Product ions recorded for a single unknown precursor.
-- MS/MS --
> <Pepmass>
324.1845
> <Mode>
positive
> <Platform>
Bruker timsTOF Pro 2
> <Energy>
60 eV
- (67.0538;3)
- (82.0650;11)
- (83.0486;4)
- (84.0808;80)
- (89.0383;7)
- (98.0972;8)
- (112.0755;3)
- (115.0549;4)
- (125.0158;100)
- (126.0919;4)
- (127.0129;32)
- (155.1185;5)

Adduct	[M+H]+
Neutral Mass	323.1764
Precursor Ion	C17H27ClN3O+
Fragments	125.0158 C7H6Cl+; 84.0808 C5H10N+; 82.0650 C5H8N+
Diagnostic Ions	125.0158 = chlorobenzyl
Formula	C17H26ClN3O
Rdbe	6
Groups	tertiary amine; urea; benzene ring; pyrrolidine; aryl chloride
Smiles	CN(C)CC1CCN(C(=O)NCCCc2ccccc2Cl)C1
